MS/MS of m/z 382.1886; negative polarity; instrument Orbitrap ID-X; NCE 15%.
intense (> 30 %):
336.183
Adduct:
[M+HCOO]-
Which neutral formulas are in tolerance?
C19H23N5O (+0.4 ppm), C11H25ClFN9 (-0.4 ppm), C15H28FNO6 (+1.0 ppm); 11 CHNOPSFCl formulas within 5 ppm
Deduce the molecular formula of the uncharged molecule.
C19H23N5O
Elucidated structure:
Cc1ccc(C2(CNc3nc4[nH]ncc4c(=O)[nH]3)CCCC2)c(C)c1
